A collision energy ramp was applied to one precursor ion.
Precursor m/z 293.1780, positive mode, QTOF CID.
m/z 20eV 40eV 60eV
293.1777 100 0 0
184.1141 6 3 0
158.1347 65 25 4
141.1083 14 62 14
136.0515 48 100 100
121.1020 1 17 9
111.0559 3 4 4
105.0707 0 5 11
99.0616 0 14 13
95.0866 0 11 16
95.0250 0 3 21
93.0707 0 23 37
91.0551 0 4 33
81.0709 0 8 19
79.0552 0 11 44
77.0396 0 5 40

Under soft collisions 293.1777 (C15H22FN4O+) leads; under hard collisions 136.0515 (C6H6N3O+) leads.
Q: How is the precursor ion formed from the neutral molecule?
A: [M+H]+
Q: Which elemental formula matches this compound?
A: C15H21FN4O
Q: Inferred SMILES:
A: C1CC2CC(CCF)CC1N2C(=O)Nc1ccnc(C)n1
